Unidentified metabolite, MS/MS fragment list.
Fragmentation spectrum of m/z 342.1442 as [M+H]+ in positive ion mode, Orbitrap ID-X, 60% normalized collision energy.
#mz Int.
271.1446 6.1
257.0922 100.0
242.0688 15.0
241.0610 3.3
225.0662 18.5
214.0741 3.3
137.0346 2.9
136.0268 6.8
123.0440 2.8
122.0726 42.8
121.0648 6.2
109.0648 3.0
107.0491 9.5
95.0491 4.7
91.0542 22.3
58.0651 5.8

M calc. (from [M+H]+): 342.1442 - 1.0073 = 341.1369 Da
28 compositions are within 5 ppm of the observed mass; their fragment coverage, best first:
C18H19N3O4 -1.9 ppm, 100%
C12H20N7O3P +1.2 ppm, 98%
C11H16FN9O3 +2.7 ppm, 98%
C9H21FN7O4P -2.2 ppm, 93%
C13H20ClN7O2 +0.7 ppm, 90%
Rather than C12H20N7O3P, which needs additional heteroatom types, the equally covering C18H19N3O4 is selected (-1.9 ppm, RDBE 11).
Diagnostic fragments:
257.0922 C14H13N2O3+, loss of C4H7NO
242.0688 C13H10N2O3+, loss of C5H10NO
225.0662 C13H9N2O2+, loss of C5H11NO2
122.0726 C8H10O+, loss of C10H10N3O3
91.0542 C7H7+, loss of C11H13N3O4
Matched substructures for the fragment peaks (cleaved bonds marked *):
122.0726 *c1ccc(C)c(OC)c1
91.0542 *c1ccc(C)c(*)c1
Taken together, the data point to AUT1 (C18H19N3O4; c1cc(N2C(=O)NC(CC)C2=O)cnc1Oc1ccc(C)c(OC)c1).
Configuration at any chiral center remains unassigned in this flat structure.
